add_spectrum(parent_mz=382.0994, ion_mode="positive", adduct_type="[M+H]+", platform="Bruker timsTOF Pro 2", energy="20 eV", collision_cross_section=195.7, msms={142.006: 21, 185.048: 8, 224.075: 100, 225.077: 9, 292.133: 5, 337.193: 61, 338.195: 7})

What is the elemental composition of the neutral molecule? C17H20ClN3O3S
MS2 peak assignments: 224.075 C11H14NO2S+, 185.048 C8H10ClN2O+, 142.006 C6H5ClNO+
Lost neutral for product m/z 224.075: C6H7ClN2O
Double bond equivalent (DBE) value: 9
In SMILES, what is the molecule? C1CCS(=O)(=O)N1c1ccc(C(C)NC(=O)c2cc(Cl)cn2C)cc1
